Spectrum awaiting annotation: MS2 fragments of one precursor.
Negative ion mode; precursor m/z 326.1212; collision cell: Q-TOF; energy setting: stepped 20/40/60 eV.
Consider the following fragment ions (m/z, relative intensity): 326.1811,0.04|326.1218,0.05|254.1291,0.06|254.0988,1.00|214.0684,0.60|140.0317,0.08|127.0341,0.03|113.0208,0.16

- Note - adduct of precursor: [M-H]-
- what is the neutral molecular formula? C16H19F2NO4
- Structure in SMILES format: O=C(O)CCN(Cc1ccc(F)c(F)c1)C(=O)CC1CCOC1
